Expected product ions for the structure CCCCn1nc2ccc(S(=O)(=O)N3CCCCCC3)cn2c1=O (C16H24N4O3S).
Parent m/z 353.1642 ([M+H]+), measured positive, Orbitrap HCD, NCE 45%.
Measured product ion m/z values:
# +++ [above 30% of base peak]
98.0963
# ++ [5-30%]
70.0650 136.0505 152.0454 208.1082
# + [below 5%]
190.1340 200.0125 297.1017
